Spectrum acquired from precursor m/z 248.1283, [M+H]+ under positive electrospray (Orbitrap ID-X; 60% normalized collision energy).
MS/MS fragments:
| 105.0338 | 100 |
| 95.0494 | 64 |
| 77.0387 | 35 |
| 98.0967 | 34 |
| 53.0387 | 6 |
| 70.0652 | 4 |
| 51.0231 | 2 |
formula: C14H17NO3
smiles: CC1(C(=O)O)CCCCN1C(=O)c1ccccc1
